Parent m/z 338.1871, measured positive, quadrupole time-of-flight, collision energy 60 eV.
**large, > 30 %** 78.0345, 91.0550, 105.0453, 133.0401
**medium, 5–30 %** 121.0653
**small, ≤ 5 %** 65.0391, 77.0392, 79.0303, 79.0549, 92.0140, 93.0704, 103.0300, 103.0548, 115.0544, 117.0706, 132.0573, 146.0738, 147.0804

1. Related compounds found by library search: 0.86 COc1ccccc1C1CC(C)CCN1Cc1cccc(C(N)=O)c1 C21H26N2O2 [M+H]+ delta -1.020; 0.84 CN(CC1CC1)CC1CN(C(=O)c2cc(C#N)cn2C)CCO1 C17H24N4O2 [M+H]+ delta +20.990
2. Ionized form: [M+H]+
3. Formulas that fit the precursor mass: C14H29Cl2N5 (-0.5 ppm), C20H23N3O2 (+2.4 ppm), C18H28NO3P (-2.5 ppm), C15H23F4N3O (+6.2 ppm), C14H28ClN3O4 (+8.9 ppm); 30 CHNOPSFCl formulas within 10 ppm
4. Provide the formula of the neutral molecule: C20H23N3O2
5. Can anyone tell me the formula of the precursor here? C20H24N3O2+
6. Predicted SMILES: COc1ccccc1CC1CCCN(C(=O)c2cc(C#N)cn2C)C1
